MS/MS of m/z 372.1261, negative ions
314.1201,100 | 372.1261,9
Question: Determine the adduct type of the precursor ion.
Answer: [M-H]-
Question: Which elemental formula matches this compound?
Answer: C20H20FNO5
Question: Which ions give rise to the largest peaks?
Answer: 314.1201 C18H17FNO3-
Question: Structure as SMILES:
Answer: O(CC(=O)O)c1ccc(C(=O)N2CCOC(c3ccc(F)c(C)c3)C2)cc1
Question: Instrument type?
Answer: Bruker timsTOF Pro 2
Question: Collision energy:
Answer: 20 eV
Question: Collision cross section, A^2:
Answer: 186.9
